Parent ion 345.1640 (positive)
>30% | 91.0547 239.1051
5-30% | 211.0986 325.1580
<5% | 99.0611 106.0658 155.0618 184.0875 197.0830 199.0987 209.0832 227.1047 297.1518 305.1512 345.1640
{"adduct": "[M+H]+", "neutral_mass": "344.1561", "candidate_formulas": "C17H18F2N6 (+1.8 ppm), C24H21FO (-2.7 ppm), C9H25FN8OS2 (-2.8 ppm), C16H28N2O2S2 (-7.3 ppm), C15H28Cl2F2N2 (-8.8 ppm); 63 CHNOPSFCl formulas within 10 ppm", "formula": "C17H18F2N6", "fragments": "325.1580 C17H18FN6+, 239.1051 C12H11N6+, 91.0547 C7H7+", "diagnostic_ions": "91.0547 = benzyl/tropylium", "smiles": "FC1(F)CCCC1CNc1ncnc2c1nnn2Cc1ccccc1", "instrument": "Bruker timsTOF Pro 2", "collision_energy": "40 eV", "ccs": "180.6"}
